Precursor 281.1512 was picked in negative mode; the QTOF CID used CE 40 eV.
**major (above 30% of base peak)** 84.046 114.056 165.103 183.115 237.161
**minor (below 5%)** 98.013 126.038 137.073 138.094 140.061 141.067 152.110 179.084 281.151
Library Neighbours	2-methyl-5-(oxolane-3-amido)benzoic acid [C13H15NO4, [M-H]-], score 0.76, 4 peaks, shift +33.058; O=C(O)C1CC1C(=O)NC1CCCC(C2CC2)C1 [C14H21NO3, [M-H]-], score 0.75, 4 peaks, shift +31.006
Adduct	[M-H]-
Formula	C14H22N2O4
Fragments	237.161 C13H21N2O2-, 183.115 C9H15N2O2-, 84.046 C4H6NO-
Rdbe	5
Groups	carboxylic acid, amide, lactam, pyrrolidine
Smiles	C1(=O)CCCN1C(C(=O)N1CCC(C(=O)O)C1)C(C)C
